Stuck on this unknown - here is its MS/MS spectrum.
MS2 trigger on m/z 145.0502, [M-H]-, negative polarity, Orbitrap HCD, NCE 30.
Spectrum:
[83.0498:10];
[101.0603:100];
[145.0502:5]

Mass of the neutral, [M-H]- basis: 145.0502 + 1.0073 = 146.0575 Da
Lone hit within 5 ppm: C6H10O4; error -3.0 ppm; RDBE 2.
Annotated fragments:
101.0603 C5H9O2-, loss of carbon dioxide (CO2)
83.0498 C5H7O-, loss of CH2O3
What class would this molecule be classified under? Fatty acids and conjugates
We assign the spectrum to 3-METHYLGLUTARIC ACID, formula C6H10O4, SMILES CC(CC(=O)O)CC(=O)O.
